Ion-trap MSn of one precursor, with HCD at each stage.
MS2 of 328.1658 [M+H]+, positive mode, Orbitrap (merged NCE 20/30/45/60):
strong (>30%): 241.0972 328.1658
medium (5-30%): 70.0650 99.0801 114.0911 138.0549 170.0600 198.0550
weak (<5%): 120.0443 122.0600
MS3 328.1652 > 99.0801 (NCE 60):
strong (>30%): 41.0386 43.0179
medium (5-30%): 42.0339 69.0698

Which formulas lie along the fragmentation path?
C18H22N3O3+ -(C12H11N3O2)-> C6H11O+
Question: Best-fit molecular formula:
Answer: C18H21N3O3
Question: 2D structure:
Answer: O=C(Nc1ccccc1)c1ccc(=O)n(CCN2CCOCC2)c1
Question: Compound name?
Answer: 1-[2-(MORPHOLIN-4-YL)ETHYL]-6-OXO-N-PHENYL-1,6-DIHYDROPYRIDINE-3-CARBOXAMIDE
